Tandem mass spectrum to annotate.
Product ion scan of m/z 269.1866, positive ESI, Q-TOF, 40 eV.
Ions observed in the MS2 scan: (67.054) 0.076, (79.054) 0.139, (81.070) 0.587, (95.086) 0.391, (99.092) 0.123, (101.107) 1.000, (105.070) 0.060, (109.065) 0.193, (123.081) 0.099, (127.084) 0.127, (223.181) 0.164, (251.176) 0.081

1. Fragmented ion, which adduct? [M+H]+
2. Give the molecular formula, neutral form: C14H24N2O3
3. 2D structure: CN1CCN(C(=O)CC2(CC(=O)O)CCCC2)CC1
